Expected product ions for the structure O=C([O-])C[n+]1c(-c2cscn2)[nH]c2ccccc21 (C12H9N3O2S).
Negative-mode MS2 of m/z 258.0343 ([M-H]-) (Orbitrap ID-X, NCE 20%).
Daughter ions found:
mz,intensity,formula
214.0438,100,C11H8N3S-
187.0329,80,
57.9753,24,
258.0337,7,C12H8N3O2S-
155.0610,3,
181.0640,2,
